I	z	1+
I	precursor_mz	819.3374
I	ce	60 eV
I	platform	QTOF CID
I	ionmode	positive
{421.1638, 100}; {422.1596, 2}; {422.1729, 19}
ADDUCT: [2M+Na]+
NEUTRAL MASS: 398.1754
FORMULA: C21H23FN4O3
PRECURSOR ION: C42H46F2N8NaO6+
